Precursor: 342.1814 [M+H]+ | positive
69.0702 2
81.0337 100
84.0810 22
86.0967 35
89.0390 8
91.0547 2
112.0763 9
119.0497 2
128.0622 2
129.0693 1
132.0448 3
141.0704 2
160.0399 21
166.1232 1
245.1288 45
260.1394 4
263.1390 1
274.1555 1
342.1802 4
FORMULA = C19H23N3O3
FRAGMENTS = 260.1394 C14H18N3O2+, 245.1288 C14H17N2O2+, 160.0399 C9H6NO2+, 112.0763 C6H10NO+, 89.0390 C7H5+, 86.0967 C5H12N+, 84.0810 C5H10N+, 81.0337 C5H5O+
SMILES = CC1CCN(C(=O)NCc2cccc(C(=O)NCc3ccco3)c2)C1
INSTRUMENT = Bruker timsTOF Pro 2
COLLISION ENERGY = stepped 20/40/60 eV
CCS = 191.4
